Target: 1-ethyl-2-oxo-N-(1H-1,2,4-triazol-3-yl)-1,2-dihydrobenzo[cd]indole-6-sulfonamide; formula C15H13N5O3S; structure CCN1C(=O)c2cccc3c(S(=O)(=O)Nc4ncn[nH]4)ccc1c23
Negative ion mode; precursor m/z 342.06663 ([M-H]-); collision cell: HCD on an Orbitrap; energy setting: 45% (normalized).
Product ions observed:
66.00928:10 168.04460:6 169.06422:5 196.07594:100 207.04301:35 212.07108:18 214.08643:94 236.08206:74 240.06575:5 249.06457:7 260.03781:53 278.10385:10 342.06592:36
